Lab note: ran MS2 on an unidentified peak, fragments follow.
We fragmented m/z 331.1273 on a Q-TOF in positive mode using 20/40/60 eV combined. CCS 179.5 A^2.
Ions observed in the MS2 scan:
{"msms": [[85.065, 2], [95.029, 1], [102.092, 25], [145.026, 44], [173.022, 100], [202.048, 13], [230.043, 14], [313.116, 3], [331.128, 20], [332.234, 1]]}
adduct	[M+H]+
neutral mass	330.1191
precursor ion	C15H18F3N2O3+
fragments	230.043 C10H7F3NO2+; 145.026 C7H4F3+; 102.092 C5H12NO+
formula	C15H17F3N2O3
rdbe	7
groups	amide, benzene ring, trifluoromethyl
name	N-[(oxolan-3-yl)methyl]-2-{[4-(trifluoromethyl)phenyl]formamido}acetamide
smiles	O=C(CNC(=O)c1ccc(C(F)(F)F)cc1)NCC1CCOC1
